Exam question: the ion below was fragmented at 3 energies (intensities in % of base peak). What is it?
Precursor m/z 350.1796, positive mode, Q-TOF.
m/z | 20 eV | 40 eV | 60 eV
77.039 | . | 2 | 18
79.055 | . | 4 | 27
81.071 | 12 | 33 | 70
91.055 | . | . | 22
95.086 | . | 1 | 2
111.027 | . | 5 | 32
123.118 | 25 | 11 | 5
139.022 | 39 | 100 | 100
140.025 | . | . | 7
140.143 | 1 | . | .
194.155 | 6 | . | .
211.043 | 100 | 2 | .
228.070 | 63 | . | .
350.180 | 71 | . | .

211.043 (C10H11O3S+) rules the low-energy spectrum, and 139.022 (C7H7OS+) rules the high-energy one.
Adduct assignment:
[M+H]+
Main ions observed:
228.070 C10H14NO3S+; 211.043 C10H11O3S+; 139.022 C7H7OS+; 123.118 C9H15+; 111.027 C6H7S+; 91.055 C7H7+; 81.071 C6H9+; 79.055 C6H7+
Based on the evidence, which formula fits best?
C19H27NO3S
Deduced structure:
Cc1ccc(S(=O)(=O)CCC(=O)NC(C)C2CC3CCC2C3)cc1
